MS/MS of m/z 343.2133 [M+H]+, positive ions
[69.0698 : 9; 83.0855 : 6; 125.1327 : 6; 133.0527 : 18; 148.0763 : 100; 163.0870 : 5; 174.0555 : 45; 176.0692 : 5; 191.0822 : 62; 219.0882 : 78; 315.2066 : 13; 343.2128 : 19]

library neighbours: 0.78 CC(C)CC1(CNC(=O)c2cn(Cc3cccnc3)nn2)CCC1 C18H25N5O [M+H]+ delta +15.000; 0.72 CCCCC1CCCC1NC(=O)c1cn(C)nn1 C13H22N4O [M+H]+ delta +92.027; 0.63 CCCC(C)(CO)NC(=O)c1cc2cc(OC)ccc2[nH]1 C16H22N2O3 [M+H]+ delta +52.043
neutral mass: 342.2056
candidate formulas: C19H26N4O2 (+1.3 ppm), C9H27FN10OS (-4.0 ppm), C17H25F3N4 (+8.5 ppm); 34 CHNOPSFCl formulas within 10 ppm
formula: C19H26N4O2
fragments: 219.0882 C10H11N4O2+; 133.0527 C6H5N4+; 69.0698 C5H9+
smiles: O=C(NC1CCC(C)(C)CC1C)c1cn(-c2ccc(OC)cc2)nn1
instrument: Bruker timsTOF Pro 2
collision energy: 20 eV
ccs: 193.0
